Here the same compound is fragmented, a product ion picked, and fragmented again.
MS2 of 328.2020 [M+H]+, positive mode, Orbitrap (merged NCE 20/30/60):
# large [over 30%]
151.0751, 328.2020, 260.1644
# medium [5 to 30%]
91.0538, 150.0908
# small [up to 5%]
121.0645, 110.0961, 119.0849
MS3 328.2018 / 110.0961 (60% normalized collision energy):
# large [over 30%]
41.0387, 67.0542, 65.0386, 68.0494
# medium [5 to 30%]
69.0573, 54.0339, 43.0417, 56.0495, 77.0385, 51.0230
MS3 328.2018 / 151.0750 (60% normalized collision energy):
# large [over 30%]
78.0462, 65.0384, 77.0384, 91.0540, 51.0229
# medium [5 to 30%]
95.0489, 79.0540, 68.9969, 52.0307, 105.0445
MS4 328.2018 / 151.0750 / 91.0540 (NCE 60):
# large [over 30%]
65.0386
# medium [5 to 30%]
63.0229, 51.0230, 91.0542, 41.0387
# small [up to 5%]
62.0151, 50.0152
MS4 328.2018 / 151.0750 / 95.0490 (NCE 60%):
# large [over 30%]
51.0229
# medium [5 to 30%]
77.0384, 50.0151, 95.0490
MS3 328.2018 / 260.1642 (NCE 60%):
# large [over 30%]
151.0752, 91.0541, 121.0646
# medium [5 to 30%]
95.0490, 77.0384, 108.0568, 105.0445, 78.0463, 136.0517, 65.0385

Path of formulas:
C19H26N3O2+, minus C12H14N2O2 gives C7H12N+
C19H26N3O2+, minus C10H15N3 gives C9H11O2+, minus C2H4O2 gives C7H7+
C19H26N3O2+, minus C10H15N3 gives C9H11O2+, minus C3H4O gives C6H7O+
C19H26N3O2+, minus C3H4N2 gives C16H22NO2+
1. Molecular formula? C19H25N3O2
2. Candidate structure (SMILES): COc1cc(CN2C3CCC2CC(n2cccn2)C3)cc(OC)c1
